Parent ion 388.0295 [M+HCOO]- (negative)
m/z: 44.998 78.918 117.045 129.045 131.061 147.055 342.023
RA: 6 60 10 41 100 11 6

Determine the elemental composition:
C16H14BrN3O
What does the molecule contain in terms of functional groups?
amide; benzene ring; pyridine; aryl bromide
Write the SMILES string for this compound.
Brc1cccc(CNC(=O)Cc2c[nH]c3ncccc23)c1
Compound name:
N-[(3-BROMOPHENYL)METHYL]-2-{1H-PYRROLO[2,3-B]PYRIDIN-3-YL}ACETAMIDE
Instrument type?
Orbitrap ID-X
Collision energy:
60% (normalized)
